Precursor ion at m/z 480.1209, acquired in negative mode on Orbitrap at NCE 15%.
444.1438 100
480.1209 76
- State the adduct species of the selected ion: [M+Cl]-
- Top-ranked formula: C21H24ClN5O4
- Key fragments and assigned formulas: 444.1438 C21H23ClN5O4-
- Please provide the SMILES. COc1cc(NC(=O)C2CCCN(c3nnc4ccc(Cl)cn34)C2)cc(OC)c1OC
- Molecule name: 1-{6-CHLORO-[1,2,4]TRIAZOLO[4,3-A]PYRIDIN-3-YL}-N-(3,4,5-TRIMETHOXYPHENYL)PIPERIDINE-3-CARBOXAMIDE
